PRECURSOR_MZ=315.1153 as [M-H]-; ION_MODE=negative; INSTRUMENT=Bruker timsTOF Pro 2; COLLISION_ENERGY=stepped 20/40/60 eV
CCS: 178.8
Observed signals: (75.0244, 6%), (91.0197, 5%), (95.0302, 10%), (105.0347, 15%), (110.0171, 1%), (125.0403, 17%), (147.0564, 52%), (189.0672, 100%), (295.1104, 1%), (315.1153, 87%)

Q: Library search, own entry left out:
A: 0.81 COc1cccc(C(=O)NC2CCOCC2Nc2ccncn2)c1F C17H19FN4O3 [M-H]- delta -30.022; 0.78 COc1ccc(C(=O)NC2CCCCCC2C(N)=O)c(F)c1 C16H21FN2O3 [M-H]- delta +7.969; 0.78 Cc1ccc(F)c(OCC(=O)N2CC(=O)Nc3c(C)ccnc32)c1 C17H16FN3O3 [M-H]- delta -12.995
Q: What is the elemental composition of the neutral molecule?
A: C17H17FN2O3
Q: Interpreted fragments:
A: 189.0672 C10H9N2O2-; 147.0564 C8H7N2O-; 125.0403 C7H6FO-; 105.0347 C7H5O-; 95.0302 C6H4F-
Q: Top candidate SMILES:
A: COc1cccc(C(=O)Nc2cccc(NC(C)=O)c2C)c1F
